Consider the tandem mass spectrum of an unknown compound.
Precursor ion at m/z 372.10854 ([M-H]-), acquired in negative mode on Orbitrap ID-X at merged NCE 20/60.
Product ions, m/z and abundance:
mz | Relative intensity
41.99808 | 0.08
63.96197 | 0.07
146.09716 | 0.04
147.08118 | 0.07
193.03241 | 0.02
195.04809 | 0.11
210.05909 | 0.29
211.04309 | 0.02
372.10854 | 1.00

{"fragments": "210.05909 C10H12NO2S-, 195.04809 C10H11O2S-, 63.96197 O2S-, 41.99808 CNO-", "formula": "C17H21F2NO4S", "groups": "amide, sulfonamide, benzene ring", "smiles": "C1CC(C(F)(F)C(=O)NS(=O)(=O)c2ccc3c(c2)CCCC3)CCO1", "name": "2,2-difluoro-2-(oxan-4-yl)-N-(5,6,7,8-tetrahydronaphthalene-2-sulfonyl)acetamide"}
